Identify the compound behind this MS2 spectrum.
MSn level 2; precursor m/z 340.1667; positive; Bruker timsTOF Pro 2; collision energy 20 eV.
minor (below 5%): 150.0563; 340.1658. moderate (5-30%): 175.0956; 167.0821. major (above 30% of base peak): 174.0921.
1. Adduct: [M+H]+
2. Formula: C19H21N3O3
3. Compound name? 2-(6-methoxypyridin-2-yl)-N-[1-(2-oxo-1,2,3,4-tetrahydroquinolin-6-yl)ethyl]acetamide
4. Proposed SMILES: COc1cccc(CC(=O)NC(C)c2ccc3c(c2)CCC(=O)N3)n1
